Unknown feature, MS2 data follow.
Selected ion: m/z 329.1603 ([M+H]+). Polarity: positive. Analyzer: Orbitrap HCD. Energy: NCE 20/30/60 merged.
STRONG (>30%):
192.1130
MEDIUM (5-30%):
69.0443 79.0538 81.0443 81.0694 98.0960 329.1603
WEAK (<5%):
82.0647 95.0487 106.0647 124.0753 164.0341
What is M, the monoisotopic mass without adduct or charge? 328.1535
Suggest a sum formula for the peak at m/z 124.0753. C7H10NO+
Proposed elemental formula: C17H20N4O3
RDBE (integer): 10
functional_groups: urea, benzene ring, piperidine, pyrazole
Compound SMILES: O1COc2ccc(NC(=O)N3CCC(Cn4cccn4)CC3)cc21
